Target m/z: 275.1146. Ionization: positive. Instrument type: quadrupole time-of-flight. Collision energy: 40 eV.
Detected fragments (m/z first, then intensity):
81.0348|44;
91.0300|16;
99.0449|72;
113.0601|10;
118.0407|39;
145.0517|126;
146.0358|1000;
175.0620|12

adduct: [M+H]+
formula: C13H14N4O3
smiles: COC(=O)C1(CNC(=O)c2cc3ncccn3n2)CC1
